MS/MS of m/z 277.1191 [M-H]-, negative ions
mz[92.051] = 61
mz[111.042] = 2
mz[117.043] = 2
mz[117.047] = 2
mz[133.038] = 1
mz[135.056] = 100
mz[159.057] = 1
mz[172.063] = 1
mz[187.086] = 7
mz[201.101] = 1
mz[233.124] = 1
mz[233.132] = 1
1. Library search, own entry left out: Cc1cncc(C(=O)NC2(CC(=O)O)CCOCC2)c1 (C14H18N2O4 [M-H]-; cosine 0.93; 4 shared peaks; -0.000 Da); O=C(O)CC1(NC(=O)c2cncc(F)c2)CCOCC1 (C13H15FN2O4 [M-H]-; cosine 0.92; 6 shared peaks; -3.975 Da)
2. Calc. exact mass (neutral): 278.1267
3. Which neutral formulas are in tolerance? C14H18N2O4 (-1.0 ppm), C9H19ClN6O2 (+2.1 ppm), C9H18F4N2O3 (+3.7 ppm), C12H17F3N2O2 (+7.8 ppm), C12H23FN2S2 (-8.2 ppm); 20 CHNOPSFCl formulas within 10 ppm
4. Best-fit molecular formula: C14H18N2O4
5. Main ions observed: 187.086 C11H11N2O-, 135.056 C7H7N2O-, 92.051 C6H6N-
6. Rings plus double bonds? 7
7. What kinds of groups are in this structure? carboxylic acid; amide; pyridine
8. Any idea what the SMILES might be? Cc1ccncc1C(=O)NC1(CC(=O)O)CCOCC1
9. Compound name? 2-[4-(4-methylpyridine-3-amido)oxan-4-yl]acetic acid
10. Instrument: Bruker timsTOF Pro 2
11. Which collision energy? 40 eV
12. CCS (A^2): 164.9
